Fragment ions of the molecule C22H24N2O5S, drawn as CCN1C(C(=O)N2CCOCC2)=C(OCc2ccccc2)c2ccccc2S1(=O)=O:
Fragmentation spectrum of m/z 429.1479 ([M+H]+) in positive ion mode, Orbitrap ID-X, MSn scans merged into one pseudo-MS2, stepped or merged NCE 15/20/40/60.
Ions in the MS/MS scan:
**S over 30%** 65.038,91.054 [C7H7+]
**M 5 to 30%** 86.060 [C4H8NO+],337.085 [C15H17N2O5S+]
**W up to 5%** 51.023 [C4H3+],63.023,70.029 [C3H4NO+],114.055 [C5H8NO2+],314.085 [C17H16NO3S+],429.148 [C22H25N2O5S+]
